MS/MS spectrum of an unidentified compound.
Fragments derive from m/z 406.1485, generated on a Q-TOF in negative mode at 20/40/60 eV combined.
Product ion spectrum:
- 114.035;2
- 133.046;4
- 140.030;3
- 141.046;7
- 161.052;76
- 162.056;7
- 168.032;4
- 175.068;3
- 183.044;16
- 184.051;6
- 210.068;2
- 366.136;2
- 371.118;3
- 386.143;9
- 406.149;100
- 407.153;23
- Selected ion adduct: [M-H]-
- Which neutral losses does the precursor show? FH (hydrogen fluoride) to 386.143
- what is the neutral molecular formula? C22H19F2N5O
- Which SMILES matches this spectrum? c1(F)ccccc1-c1n[nH]cc1C(=O)NC(C)c1ccc(-n2ccnc2C)c(F)c1
